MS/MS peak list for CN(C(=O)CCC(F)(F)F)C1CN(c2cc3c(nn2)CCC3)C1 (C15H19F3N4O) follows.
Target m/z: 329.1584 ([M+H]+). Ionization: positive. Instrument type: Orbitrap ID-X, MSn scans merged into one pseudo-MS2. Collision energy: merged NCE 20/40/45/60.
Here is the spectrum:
65.0385[6] 70.0649[5] [C4H8N+] 77.0196[3] [C3H3F2+] 92.0494[8] [C6H6N+] 119.0603[7] [C7H7N2+] 133.0759[4] [C8H9N2+] 146.0712[12] [C8H8N3+] 148.0867[7] [C8H10N3+] 162.1025[5] [C9H12N3+] 174.1025[100] [C10H12N3+] 194.0786[9] [C8H11F3NO+] 329.1583[55] [C15H20F3N4O+]
